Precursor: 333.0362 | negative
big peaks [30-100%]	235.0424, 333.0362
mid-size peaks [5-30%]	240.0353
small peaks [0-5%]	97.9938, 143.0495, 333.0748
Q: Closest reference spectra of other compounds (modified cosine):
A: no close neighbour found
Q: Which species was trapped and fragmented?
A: [M-H]-
Q: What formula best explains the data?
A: C15H14N2O3S2
Q: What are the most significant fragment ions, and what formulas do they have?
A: 235.0424 C12H11O3S-, 97.9938 C3H2N2S-
Q: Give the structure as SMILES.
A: CCOc1ccc(S(=O)(=O)Nc2nccs2)c2ccccc12
Q: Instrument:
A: Orbitrap ID-X
Q: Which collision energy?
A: 20% (normalized)
